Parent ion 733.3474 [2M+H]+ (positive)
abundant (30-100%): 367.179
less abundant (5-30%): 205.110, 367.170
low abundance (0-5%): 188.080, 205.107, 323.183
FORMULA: C20H22N4O3
FRAGMENTS: 205.110 C10H13N4O+
SMILES: CCC(NC(=O)c1cc(C)nc2c1c(C)nn2C)(C(=O)O)c1ccccc1
INSTRUMENT: Bruker timsTOF Pro 2
COLLISION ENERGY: 40 eV
CCS: 274.0
